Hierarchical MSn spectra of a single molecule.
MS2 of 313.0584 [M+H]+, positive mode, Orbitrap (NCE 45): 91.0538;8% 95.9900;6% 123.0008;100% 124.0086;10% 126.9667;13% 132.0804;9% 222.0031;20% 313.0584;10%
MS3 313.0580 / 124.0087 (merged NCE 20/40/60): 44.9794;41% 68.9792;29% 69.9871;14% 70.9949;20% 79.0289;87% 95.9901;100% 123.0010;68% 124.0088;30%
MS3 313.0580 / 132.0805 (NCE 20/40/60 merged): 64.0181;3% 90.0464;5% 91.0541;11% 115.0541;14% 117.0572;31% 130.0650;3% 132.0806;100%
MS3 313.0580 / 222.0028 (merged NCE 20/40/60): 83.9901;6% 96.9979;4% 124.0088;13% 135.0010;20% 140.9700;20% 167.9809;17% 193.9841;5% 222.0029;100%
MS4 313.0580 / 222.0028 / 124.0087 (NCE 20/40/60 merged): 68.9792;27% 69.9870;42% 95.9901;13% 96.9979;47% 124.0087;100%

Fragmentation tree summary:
C15H13N4S2+, minus C7H7 gives C8H6N4S2+
Question: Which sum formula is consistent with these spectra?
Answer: C15H12N4S2
Question: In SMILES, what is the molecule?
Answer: n12nc(-c3cccs3)sc1nnc2CCc1ccccc1
